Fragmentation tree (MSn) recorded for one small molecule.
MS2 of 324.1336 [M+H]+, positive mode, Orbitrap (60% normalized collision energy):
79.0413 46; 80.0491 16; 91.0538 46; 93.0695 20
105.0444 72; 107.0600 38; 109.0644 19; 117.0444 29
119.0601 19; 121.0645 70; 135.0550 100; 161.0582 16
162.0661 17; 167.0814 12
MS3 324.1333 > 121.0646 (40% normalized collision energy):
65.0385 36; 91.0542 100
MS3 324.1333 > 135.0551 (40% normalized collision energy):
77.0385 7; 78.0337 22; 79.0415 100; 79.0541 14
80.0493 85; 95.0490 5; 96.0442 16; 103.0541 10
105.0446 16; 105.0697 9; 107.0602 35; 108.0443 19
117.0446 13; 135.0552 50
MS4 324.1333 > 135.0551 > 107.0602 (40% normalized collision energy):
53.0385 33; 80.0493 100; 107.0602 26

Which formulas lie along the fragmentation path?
C18H18N3O3+ -(C10H9N3O2)-> C8H9O+
Q: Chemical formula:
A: C18H17N3O3
Q: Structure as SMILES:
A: COc1ccccc1CCC(=O)Nc1cc(-c2cccnc2)no1
Q: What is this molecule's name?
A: 3-(2-METHOXYPHENYL)-N-[3-(PYRIDIN-3-YL)-1,2-OXAZOL-5-YL]PROPANAMIDE
